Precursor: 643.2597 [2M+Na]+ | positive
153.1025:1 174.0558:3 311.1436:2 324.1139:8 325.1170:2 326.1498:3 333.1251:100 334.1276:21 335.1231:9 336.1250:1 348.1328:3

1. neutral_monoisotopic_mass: 310.1351
2. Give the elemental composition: C15H22N2O3S
3. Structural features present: amide, sulfonamide, benzene ring
4. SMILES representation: CN(CC(=O)N1CCCCCc2ccccc21)S(C)(=O)=O
5. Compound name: N-[2-(1,2,3,4,5,6-hexahydro-1-benzazocin-1-yl)-2-oxoethyl]-N-methylmethanesulfonamide
6. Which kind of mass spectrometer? Bruker timsTOF Pro 2
7. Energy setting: 20/40/60 eV combined
8. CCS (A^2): 249.7
